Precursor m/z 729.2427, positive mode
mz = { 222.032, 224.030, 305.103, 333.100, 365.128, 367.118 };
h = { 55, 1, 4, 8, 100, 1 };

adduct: [2M+H]+
neutral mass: 364.1190
formula: C18H21ClN2O4
smiles: COC(=O)C1CCN(C(=O)c2ccc(Cl)c(N3CCCC3=O)c2)CC1
name: methyl 1-[4-chloro-3-(2-oxopyrrolidin-1-yl)benzoyl]piperidine-4-carboxylate
instrument: Bruker timsTOF Pro 2
collision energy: 20/40/60 eV combined
ccs: 256.7
